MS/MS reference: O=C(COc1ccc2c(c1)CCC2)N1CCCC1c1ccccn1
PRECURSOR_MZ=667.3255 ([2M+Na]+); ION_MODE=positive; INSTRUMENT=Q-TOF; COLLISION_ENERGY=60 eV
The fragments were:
345.1566=100% [C20H22N2NaO2+]; 211.0855=10% [C13H11N2O+]; 171.0935=4% [C11H11N2+]; 171.0896=4% [C9H12N2Na+]; 169.0750=2% [C11H9N2+]; 173.1265=2%
Ion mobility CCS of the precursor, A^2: 259.4
